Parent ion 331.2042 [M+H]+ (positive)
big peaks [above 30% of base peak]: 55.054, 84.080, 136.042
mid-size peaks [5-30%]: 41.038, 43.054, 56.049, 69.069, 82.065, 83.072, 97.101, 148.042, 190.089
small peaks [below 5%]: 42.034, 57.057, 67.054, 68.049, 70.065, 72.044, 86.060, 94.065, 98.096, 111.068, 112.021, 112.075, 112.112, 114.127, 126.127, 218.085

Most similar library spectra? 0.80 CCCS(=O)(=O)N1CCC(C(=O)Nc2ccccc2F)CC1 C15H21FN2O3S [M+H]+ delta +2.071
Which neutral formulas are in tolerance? C19H26F4 (-0.4 ppm), C9H27FN8O2S (+2.3 ppm), C16H30N2O3S (-2.4 ppm), C16H27FN2O4 (+4.4 ppm), C24H26O (-4.4 ppm); 11 CHNOPSFCl formulas within 5 ppm
Write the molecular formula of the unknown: C16H30N2O3S
Any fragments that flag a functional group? 84.080 = tetrahydropyridinium (piperidine type)
Groups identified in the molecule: amide, sulfonamide, piperidine
Annotation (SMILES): CCCS(=O)(=O)N1CCC(C(=O)NC2CCCCC2C)CC1
Instrument: Orbitrap ID-X
CE: NCE 60
